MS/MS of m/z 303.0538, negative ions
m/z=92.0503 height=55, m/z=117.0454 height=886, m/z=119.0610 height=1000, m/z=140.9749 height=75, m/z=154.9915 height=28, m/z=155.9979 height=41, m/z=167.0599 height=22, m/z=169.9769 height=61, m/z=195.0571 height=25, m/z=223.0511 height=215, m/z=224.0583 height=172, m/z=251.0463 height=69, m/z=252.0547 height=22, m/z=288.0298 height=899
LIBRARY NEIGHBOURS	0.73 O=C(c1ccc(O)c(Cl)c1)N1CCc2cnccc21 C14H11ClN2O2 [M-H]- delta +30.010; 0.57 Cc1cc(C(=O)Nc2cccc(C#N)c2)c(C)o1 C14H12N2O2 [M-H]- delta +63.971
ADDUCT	[M-H]-
NEUTRAL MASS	304.0615
CANDIDATE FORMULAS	C15H13ClN2O3 (-1.3 ppm), C9H14ClN6O2P (+2.1 ppm), C7H18FN4O2PS2 (+5.9 ppm), C12H12F3N2O2P (+7.3 ppm), C15H12O7 (+9.1 ppm); 66 CHNOPSFCl formulas within 10 ppm
FORMULA	C15H13ClN2O3
FRAGMENTS	288.0298 C14H9ClN2O3-; 119.0610 C7H7N2-; 117.0454 C7H5N2-
NEUTRAL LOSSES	CH3 (a methyl radical) to 288.0298
SMILES	COc1cc(C(=O)N2CCc3cnccc32)cc(Cl)c1O
INSTRUMENT	Bruker timsTOF Pro 2
COLLISION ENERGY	40 eV
CCS	180.8
